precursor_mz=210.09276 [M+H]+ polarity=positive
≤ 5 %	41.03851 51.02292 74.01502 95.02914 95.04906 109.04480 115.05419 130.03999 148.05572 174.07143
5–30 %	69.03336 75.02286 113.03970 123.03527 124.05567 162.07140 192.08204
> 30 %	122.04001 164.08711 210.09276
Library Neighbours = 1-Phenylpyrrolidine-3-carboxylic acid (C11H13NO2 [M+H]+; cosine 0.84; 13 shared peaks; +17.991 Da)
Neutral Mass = 209.0852
Formula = C11H12FNO2
Fragments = 192.08204 C11H11FNO+; 164.08711 C10H11FN+; 162.07140 C10H9FN+; 124.05567 C7H7FN+; 122.04001 C7H5FN+; 115.05419 C9H7+; 75.02286 C6H3+; 69.03336 C4H5O+
Neutral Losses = H2O (water) to 192.08204; CH2O2 (formic acid (or H2O + CO)) to 164.08711
Smiles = O=C(O)C1CCN(c2ccccc2F)C1
Instrument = Orbitrap ID-X, MSn scans merged into one pseudo-MS2
Collision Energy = merged NCE 20/30/40/60
